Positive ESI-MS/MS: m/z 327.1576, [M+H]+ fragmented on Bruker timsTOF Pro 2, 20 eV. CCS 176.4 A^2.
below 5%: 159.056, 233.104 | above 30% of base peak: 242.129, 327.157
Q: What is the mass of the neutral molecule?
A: 326.1491
Q: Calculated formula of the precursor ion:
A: C16H19N6O2+
Q: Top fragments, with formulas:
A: 242.129 C14H16N3O+, 159.056 C9H7N2O+
Q: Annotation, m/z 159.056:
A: C9H7N2O+
Q: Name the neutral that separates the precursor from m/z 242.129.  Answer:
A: C2H3N3O
Q: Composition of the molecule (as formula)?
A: C16H18N6O2
Q: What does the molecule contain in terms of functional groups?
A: tertiary amine, pyridine, piperidine, pyrimidine
Q: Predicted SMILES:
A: O=c1nc(C2CCCCN2Cc2cc(=O)n3ccccc3n2)[nH][nH]1
